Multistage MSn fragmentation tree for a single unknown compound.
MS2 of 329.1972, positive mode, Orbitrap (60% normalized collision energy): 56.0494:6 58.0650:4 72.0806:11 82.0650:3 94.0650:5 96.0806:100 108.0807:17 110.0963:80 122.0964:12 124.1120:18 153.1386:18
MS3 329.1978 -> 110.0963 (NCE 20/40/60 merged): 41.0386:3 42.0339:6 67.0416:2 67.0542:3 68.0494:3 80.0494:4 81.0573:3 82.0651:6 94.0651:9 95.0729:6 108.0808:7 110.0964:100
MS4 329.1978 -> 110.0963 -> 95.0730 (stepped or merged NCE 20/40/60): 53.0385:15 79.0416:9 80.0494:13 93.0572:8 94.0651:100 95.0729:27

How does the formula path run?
C18H25N4O2+ -(C11H13N3O2)-> C7H12N+ -(CH3)-> C6H9N+
Question: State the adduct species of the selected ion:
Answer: [M+H]+
Question: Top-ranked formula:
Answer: C18H24N4O2
Question: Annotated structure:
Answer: C1CC2(CCN(C(C)c3nc(-c4ccc(OC)cc4)no3)C2)CN1
Question: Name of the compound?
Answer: 2-{1-[3-(4-methoxyphenyl)-1,2,4-oxadiazol-5-yl]ethyl}-2,7-diazaspiro[4.4]nonane
